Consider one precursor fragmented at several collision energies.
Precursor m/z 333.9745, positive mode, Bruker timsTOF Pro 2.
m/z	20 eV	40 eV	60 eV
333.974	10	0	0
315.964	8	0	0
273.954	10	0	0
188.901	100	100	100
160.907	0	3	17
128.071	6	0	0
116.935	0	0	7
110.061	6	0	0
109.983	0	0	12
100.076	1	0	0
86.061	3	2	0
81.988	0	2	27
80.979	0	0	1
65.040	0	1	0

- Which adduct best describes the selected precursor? [M+H]+
- Provide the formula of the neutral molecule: C11H12BrNO4S
- Canonical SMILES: O=C(O)CC1CN(C(=O)c2sccc2Br)CCO1
